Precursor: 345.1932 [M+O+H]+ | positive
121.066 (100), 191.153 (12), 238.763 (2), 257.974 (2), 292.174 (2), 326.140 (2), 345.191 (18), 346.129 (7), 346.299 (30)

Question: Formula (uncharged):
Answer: C18H24N4O2
Question: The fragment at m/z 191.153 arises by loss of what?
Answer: C6H6N2O3
Question: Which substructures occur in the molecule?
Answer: methoxy, tertiary amine, benzene ring
Question: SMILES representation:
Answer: c1cc(CN2CCCN(c3nnc(C4CC4)o3)CC2)ccc1OC
Question: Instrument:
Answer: Bruker timsTOF Pro 2
Question: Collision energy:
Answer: 20 eV
Question: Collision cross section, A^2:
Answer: 262.6
